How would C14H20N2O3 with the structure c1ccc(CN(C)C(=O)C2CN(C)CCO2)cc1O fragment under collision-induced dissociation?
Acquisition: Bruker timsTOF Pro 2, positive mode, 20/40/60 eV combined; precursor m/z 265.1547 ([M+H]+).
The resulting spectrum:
107.0500 | 100 / 265.1552 | 79 / 100.0765 | 31 / 77.0396 | 20 / 157.0979 | 18 / 79.0551 | 6 / 159.1139 | 3 / 138.0921 | 2
CCS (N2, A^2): 164.4
